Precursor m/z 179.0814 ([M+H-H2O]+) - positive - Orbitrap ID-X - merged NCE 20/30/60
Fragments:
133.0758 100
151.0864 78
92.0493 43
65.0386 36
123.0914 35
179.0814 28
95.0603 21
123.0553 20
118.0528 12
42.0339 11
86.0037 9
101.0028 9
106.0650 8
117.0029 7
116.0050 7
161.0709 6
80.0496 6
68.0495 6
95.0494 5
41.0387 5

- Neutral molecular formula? C9H12N2O3
- 2D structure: Cn1cc(C(=O)O)c(C2CCOC2)n1
